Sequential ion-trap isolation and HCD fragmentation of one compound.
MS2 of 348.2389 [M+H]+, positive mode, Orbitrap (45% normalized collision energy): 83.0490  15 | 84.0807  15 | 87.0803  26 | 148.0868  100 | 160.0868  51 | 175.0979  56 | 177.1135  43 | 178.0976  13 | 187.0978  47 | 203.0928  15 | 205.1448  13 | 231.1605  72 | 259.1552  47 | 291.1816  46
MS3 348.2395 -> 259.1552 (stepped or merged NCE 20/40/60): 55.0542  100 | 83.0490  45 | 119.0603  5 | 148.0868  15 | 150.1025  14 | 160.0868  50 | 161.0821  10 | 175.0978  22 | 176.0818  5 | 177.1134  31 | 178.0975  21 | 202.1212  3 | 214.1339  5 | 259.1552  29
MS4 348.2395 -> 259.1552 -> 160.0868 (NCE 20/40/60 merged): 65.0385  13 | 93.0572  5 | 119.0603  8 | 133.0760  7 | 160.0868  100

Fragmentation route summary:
C18H30N5O2+ -(C4H11NO)-> C14H19N4O+ -(C5H9NO)-> C9H10N3+
FORMULA	C18H29N5O2
SMILES	CCC(C)(OC)C(=O)N1CCc2nc(N3CCN(C)CC3)ncc2C1
